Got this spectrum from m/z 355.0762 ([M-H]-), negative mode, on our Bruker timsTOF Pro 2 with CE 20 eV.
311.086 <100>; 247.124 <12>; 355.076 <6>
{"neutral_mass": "356.0831", "formula": "C18H16N2O4S", "fragments": "311.086 C17H15N2O2S-", "neutral_losses": "CO2 (carbon dioxide) to 311.086", "groups": "carboxylic acid, aniline nitrogen, sulfonamide, benzene ring, pyridine", "smiles": "Cc1ccc(S(=O)(=O)Nc2cccc(CC(=O)O)c2)c2cccnc12"}
